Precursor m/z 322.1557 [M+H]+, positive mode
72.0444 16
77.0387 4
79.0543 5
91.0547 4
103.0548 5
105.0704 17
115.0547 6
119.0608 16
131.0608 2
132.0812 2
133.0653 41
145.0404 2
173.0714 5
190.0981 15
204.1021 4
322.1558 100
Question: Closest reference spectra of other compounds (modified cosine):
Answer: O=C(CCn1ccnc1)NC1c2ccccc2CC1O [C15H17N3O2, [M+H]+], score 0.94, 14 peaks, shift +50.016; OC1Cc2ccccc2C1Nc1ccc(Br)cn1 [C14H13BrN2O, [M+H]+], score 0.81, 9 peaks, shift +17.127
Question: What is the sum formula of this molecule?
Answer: C19H19N3O2
Question: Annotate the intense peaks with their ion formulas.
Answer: 133.0653 C9H9O+; 105.0704 C8H9+; 72.0444 C3H6NO+
Question: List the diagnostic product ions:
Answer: 91.0547 = benzyl/tropylium, 77.0387 = phenyl
Question: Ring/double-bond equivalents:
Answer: 12
Question: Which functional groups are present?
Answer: amide; alcohol; benzene ring; imidazole
Question: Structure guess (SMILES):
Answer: O=C(CCn1cnc2ccccc21)NC1c2ccccc2CC1O
Question: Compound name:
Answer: 3-(1H-1,3-benzodiazol-1-yl)-N-[(1S,2R)-2-hydroxy-2,3-dihydro-1H-inden-1-yl]propanamide
Question: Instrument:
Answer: Bruker timsTOF Pro 2
Question: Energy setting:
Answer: 20/40/60 eV combined
Question: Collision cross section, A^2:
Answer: 174.0
